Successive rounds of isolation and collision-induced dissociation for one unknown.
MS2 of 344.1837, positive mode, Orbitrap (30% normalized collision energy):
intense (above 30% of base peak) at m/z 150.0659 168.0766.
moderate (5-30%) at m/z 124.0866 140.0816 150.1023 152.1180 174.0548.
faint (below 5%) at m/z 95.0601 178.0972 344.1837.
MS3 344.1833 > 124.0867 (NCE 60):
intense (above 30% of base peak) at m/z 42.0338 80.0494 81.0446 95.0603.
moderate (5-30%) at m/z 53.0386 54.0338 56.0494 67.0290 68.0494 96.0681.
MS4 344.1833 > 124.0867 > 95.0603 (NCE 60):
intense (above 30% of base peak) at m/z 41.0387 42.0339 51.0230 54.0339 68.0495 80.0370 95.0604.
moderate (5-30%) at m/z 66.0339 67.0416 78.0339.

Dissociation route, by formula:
C16H22N7O2+ -(C10H12N4O2)-> C6H10N3+ -(CH3N)-> C5H7N2+
adduct: [M+H]+
formula: C16H21N7O2
smiles: Cc1cc(N2CCC(NC(=O)c3cnc(N(C)C)cn3)C2=O)n(C)n1
name: N-[1-(1,3-dimethyl-1H-pyrazol-5-yl)-2-oxopyrrolidin-3-yl]-5-(dimethylamino)pyrazine-2-carboxamide
